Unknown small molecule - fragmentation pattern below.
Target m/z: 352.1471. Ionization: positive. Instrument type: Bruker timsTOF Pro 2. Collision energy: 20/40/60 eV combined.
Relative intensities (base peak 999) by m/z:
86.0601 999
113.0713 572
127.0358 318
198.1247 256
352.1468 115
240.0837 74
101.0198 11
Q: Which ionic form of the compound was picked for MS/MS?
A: [M+H]+
Q: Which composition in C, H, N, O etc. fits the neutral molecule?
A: C17H19F2N3O3
Q: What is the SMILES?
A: CC(C)c1nnc(C2COCCN2C(=O)Cc2cccc(F)c2F)o1
